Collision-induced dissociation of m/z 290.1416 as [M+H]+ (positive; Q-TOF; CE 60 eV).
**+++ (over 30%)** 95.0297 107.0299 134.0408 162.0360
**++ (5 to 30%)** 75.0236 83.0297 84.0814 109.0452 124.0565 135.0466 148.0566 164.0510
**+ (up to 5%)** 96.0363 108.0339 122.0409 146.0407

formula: C14H16FN5O
fragments: 109.0452 C7H6F+; 95.0297 C6H4F+; 84.0814 C5H10N+
diagnostic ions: 109.0452 = fluorobenzyl
smiles: NCC1CCCN1C(=O)c1cn(-c2ccc(F)cc2)nn1
